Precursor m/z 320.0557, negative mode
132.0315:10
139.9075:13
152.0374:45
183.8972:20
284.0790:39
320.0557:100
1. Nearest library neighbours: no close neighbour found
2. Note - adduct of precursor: [M+Cl]-
3. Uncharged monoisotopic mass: 285.0873
4. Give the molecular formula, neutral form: C10H12FN5O4
5. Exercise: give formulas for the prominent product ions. 284.0790 C10H11FN5O4-, 152.0374 C5H3FN5-, 132.0315 C5H2N5-
6. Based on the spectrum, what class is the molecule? Nucleosides, nucleotides, and analogues / Purine nucleosides
7. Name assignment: Fludarabine
8. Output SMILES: Nc1nc(F)nc2c1ncn2C1OC(CO)C(O)C1O
9. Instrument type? Orbitrap ID-X, MSn scans merged into one pseudo-MS2
10. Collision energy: stepped or merged NCE 15/20/40/60
